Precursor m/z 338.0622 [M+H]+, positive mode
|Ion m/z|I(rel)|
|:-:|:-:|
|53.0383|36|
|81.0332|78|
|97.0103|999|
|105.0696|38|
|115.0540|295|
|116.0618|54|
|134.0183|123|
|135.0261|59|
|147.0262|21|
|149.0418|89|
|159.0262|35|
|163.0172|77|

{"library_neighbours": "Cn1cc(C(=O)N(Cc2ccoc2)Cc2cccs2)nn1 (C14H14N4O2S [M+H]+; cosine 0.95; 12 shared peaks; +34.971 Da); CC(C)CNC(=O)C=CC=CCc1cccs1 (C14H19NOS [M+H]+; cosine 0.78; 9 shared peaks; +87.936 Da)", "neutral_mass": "337.0555", "formula": "C14H15N3O3S2", "smiles": "c1occc1CN(Cc1cccs1)S(=O)(=O)c1cn(C)cn1", "instrument": "Orbitrap ID-X", "collision_energy": "NCE 60%"}
